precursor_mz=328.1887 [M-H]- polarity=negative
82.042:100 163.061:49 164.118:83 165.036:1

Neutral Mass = 329.1964
Formula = C16H23N7O
Fragments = 164.118 C9H14N3-; 163.061 C7H7N4O-; 82.042 C3H4N3-
Smiles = O=C(NCCNc1ncccn1)Nc1ccnn1C1CCCCC1
Instrument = Bruker timsTOF Pro 2
Collision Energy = stepped 20/40/60 eV
Ccs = 184.7
